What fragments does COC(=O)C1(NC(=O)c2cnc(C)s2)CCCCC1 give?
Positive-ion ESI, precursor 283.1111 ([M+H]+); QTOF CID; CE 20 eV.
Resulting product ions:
100.0218=97 [C4H6NS+]
126.0011=124 [C5H4NOS+]
223.0905=999 [C11H15N2OS+]
251.0857=24 [C12H15N2O2S+]
283.1118=976 [C13H19N2O3S+]
